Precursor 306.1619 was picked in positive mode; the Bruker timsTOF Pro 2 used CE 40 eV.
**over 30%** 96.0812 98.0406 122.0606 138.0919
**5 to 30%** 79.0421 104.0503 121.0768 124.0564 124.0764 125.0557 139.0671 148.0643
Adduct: [M+H]+
Formula: C16H20FN3O2
Smiles: Cc1onc(C)c1C(C)(C)C(=O)NC(C)c1ccncc1F
